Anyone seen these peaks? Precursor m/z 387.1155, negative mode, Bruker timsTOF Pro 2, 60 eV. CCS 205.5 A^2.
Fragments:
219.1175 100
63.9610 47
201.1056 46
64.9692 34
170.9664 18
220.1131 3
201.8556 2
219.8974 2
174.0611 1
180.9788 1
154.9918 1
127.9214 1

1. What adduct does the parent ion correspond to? [M-H]-
2. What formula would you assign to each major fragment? 219.1175 C9H19N2O2S-, 170.9664 C7H4ClOS-, 64.9692 HO2S-, 63.9610 O2S-
3. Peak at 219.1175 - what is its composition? C9H19N2O2S-
4. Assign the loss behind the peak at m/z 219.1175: C8H5ClO2
5. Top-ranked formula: C17H25ClN2O4S
6. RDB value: 6
7. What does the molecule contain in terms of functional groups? carboxylic acid; tertiary amine; sulfonamide; benzene ring; piperidine; aryl chloride
8. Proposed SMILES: Cc1c(C(=O)O)cc(Cl)cc1S(=O)(=O)NCC1N(C)CCCC1(C)C
